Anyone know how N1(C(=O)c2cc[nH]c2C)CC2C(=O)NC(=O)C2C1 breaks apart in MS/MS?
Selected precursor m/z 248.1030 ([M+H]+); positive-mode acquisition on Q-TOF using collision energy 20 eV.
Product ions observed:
96.045 10 C5H6NO+
108.045 37 C6H6NO+
124.040 4 C6H6NO2+
167.046 100 C7H7N2O3+
248.103 53 C12H14N3O3+
Collision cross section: 155.4
